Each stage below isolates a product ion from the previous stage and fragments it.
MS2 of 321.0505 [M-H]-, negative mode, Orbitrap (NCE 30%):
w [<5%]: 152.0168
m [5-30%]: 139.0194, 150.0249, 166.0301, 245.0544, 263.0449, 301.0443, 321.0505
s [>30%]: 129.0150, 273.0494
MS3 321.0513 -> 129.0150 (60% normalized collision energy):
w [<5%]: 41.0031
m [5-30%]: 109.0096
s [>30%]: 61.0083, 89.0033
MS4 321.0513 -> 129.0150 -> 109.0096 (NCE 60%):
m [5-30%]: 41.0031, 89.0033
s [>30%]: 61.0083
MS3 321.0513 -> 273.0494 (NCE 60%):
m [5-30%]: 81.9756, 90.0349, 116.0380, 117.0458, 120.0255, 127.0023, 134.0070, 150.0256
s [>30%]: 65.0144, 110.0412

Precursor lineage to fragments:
C15H11F2N2O2S- -(CHFO)-> C14H10FN2OS-
1. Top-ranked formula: C15H12F2N2O2S
2. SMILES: c1(C)sc(NC(=O)COc2ccc(F)cc2F)c(C#N)c1C
